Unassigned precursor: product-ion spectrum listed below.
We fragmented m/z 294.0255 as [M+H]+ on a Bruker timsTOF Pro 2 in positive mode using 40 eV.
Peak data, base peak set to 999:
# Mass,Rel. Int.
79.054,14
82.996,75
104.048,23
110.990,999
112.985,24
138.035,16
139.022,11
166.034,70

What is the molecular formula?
C13H11NO3S2
Suggested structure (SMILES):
O=C(Nc1sc2c(c1C(=O)O)CCC2)c1ccsc1
